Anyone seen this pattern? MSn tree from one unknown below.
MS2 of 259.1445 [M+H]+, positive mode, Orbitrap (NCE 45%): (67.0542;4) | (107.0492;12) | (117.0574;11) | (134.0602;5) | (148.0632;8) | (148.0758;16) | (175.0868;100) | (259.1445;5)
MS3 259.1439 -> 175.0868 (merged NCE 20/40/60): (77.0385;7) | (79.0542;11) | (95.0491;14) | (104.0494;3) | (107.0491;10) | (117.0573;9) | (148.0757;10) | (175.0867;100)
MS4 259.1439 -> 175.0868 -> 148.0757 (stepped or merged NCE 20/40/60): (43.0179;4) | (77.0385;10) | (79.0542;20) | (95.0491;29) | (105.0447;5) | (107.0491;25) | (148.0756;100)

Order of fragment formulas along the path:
C15H19N2O2+ -(C5H8O)-> C10H11N2O+ -(CHN)-> C9H10NO+
Predicted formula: C15H18N2O2
SMILES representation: Cc1cccc2nc(N3CCOCC4(CC4)C3)oc12
